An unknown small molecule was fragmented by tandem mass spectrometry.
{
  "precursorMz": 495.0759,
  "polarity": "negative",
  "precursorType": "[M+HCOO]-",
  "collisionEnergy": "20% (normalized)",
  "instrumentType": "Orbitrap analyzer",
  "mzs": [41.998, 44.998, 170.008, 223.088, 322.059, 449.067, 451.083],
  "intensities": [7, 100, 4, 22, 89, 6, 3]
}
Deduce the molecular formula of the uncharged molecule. C20H14F4N4O2S. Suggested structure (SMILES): CC1(C)C(=O)N(c2ccc(C#N)c(C(F)(F)F)c2)C(=S)N1c1ccc(C(N)=O)c(F)c1. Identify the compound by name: N-desmethyl enzalutamide.
